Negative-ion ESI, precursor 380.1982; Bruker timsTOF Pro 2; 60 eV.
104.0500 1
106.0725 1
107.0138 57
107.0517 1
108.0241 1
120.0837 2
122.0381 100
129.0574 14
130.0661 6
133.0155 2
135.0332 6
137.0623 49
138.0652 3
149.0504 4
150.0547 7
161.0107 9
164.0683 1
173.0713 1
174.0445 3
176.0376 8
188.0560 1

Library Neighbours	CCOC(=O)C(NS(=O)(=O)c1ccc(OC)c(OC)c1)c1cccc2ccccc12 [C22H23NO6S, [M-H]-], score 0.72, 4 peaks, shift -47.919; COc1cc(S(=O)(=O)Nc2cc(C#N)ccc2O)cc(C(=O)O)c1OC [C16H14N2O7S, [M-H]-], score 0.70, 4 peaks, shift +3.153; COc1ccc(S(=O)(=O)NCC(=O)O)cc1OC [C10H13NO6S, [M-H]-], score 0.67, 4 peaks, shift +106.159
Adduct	[M-H]-
Candidate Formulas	C22H27N3O3 (+0.6 ppm), C15H24FN9O2 (+4.7 ppm), C13H32N7O2PS (-5.5 ppm), C17H33FNO5P (-6.7 ppm), C20H26F3N3O (+7.0 ppm); 50 CHNOPSFCl formulas within 10 ppm
Formula	C22H27N3O3
Fragments	137.0623 C8H9O2-, 130.0661 C9H8N-
Rdbe	11
Groups	methoxy; urea; benzene ring; indole
Smiles	CCN(Cc1ccc2[nH]ccc2c1)C(=O)NC(C)c1ccc(OC)c(OC)c1
Name	1-[1-(3,4-dimethoxyphenyl)ethyl]-3-ethyl-3-[(1H-indol-5-yl)methyl]urea
